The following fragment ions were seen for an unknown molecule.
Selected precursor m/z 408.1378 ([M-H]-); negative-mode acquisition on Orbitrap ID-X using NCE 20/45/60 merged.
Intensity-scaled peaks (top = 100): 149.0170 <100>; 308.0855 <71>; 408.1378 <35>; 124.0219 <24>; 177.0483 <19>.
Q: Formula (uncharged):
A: C22H23N3O3S
Q: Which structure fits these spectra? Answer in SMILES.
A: CC(C)(C)OC(=O)N1CCc2cccc(C(=O)Nc3nc4ccccc4s3)c2C1
